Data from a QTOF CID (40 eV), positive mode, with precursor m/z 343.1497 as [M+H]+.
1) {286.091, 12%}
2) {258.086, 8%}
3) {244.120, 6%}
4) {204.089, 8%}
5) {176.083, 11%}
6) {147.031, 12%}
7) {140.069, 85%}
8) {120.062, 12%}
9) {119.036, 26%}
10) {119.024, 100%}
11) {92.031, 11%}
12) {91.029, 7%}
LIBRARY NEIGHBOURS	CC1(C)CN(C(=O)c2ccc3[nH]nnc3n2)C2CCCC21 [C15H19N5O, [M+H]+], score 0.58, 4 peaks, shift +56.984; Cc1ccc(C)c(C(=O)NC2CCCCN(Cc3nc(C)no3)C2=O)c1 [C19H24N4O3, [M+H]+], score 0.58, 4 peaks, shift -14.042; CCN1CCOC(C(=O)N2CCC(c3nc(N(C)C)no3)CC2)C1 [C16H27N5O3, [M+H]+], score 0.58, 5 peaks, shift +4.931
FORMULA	C14H17F3N6O
SMILES	CC1CN(C(=O)c2ccc3[nH]nnc3n2)CC(C)N1CC(F)(F)F
